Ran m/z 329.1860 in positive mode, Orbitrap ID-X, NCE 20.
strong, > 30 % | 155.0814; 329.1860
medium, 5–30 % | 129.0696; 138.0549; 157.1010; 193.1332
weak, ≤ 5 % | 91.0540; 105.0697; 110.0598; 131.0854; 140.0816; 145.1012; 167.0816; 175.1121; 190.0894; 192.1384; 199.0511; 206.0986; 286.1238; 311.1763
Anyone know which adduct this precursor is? [M+H]+. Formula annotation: C19H24N2O3. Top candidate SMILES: c1(C)noc(C)c1CC(=O)NCC1(c2ccccc2)CCOCC1.
